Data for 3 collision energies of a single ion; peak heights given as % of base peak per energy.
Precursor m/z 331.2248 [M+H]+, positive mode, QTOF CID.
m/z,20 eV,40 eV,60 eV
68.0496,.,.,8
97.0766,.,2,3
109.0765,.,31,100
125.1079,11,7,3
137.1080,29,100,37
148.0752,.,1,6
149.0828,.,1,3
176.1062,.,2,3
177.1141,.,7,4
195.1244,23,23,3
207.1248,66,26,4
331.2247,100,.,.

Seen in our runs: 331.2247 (C17H27N6O+) tops the low-energy scan, 109.0765 (C6H9N2+) tops the high-energy scan.
Major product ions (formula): 207.1248 C10H15N4O+, 195.1244 C9H15N4O+, 137.1080 C8H13N2+, 125.1079 C7H13N2+, 109.0765 C6H9N2+. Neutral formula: C17H26N6O. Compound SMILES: CCn1nc(C)c(CNc2cc(N3CCCC3CO)ncn2)c1C.
